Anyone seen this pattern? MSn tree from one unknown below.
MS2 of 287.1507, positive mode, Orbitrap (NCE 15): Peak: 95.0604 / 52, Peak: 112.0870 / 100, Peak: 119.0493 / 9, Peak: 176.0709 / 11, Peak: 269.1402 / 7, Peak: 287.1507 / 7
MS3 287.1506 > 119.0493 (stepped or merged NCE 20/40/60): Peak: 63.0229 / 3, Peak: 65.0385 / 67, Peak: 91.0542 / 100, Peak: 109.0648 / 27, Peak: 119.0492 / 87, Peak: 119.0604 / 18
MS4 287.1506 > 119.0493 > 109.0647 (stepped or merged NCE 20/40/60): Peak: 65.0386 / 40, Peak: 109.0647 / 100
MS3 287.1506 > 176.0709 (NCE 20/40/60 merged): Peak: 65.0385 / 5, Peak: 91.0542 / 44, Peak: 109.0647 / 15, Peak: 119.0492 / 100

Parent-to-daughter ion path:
C15H19N4O2+ -(C7H12N4O)-> C8H7O+
C15H19N4O2+ -(C5H9N3)-> C10H10NO2+
Q: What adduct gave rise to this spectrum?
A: [M+H]+
Q: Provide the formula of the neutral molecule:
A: C15H18N4O2
Q: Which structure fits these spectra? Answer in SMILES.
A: Cc1ccc(C(=O)NCC(=O)NCc2ccn(C)n2)cc1
